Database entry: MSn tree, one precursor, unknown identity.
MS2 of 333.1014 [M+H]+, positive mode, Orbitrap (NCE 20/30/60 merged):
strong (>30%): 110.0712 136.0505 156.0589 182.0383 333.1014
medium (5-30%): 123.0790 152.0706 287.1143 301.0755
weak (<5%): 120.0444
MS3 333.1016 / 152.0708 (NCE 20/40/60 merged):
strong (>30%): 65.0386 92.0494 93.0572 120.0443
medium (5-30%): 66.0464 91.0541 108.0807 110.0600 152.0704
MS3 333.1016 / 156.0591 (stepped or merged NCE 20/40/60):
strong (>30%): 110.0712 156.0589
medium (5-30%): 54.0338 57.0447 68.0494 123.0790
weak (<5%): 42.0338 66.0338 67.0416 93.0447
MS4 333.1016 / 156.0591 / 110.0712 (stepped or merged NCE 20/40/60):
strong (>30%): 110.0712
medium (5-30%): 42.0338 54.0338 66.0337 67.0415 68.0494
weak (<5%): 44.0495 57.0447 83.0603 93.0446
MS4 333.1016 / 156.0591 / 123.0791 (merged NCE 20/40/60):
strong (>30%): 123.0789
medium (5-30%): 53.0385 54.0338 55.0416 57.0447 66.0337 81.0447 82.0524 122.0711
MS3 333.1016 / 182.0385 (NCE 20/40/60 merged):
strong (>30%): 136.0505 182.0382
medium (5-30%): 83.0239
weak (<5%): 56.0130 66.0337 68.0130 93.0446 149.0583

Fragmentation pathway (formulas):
C15H17N4O3S+, minus C7H7N3OS gives C8H10NO2+
C15H17N4O3S+, minus C9H7NO3 gives C6H10N3S+, minus CH2S gives C5H8N3+
C15H17N4O3S+, minus C9H7NO3 gives C6H10N3S+, minus HS gives C6H9N3+
C15H17N4O3S+, minus C8H9NO2 gives C7H8N3OS+
formula	C15H16N4O3S
smiles	c1(NC(=O)Nc2ccc(C(=O)OC)cc2)c2c(nn1C)CSC2
